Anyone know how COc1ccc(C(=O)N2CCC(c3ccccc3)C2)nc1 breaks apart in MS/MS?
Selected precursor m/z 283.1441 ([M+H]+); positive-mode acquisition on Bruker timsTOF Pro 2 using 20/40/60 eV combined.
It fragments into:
strong (>30%): 108.0452 136.0402 283.1447
medium (5-30%): 93.0215 165.0667
weak (<5%): 78.0342 131.0862
Ion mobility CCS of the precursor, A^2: 167.0
